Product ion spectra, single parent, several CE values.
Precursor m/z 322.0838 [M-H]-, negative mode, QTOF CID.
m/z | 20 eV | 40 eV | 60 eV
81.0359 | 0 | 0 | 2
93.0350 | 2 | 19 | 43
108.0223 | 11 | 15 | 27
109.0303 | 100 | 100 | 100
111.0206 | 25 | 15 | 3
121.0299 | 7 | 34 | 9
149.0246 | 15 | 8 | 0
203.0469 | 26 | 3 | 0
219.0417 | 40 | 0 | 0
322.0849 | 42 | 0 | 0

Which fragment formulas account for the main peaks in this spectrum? 203.0469 C10H7N2O3-; 149.0246 C8H5O3-; 121.0299 C7H5O2-; 109.0303 C6H5O2-; 108.0223 C4H2N3O-; 93.0350 C6H5O-. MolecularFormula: C17H13N3O4. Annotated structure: O=C(Nc1nonc1-c1ccccc1)C1COc2ccccc2O1.
